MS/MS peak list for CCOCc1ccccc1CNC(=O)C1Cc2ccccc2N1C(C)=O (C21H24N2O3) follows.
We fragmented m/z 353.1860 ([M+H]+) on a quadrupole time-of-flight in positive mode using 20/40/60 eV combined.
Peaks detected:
91.055	7	C7H7+
93.070	3	C7H9+
105.070	3	C8H9+
118.066	100	C8H8N+
120.080	4	C8H10N+
160.076	27	C10H10NO+
188.071	14	C11H10NO2+
307.145	11	C19H19N2O2+
Collision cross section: 180.2
